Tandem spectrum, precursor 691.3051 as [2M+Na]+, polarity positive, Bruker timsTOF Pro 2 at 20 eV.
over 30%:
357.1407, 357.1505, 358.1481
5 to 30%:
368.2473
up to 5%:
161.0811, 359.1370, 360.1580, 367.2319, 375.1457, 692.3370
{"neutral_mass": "334.1576", "precursor_ion": "C30H44N12NaO2S2+", "formula": "C15H22N6OS", "smiles": "C1CCc2nnc(CNC(=O)Nc3nc(CCC)c(CC)s3)n21", "name": "3-(5-ethyl-4-propyl-1,3-thiazol-2-yl)-1-({5H,6H,7H-pyrrolo[2,1-c][1,2,4]triazol-3-yl}methyl)urea"}
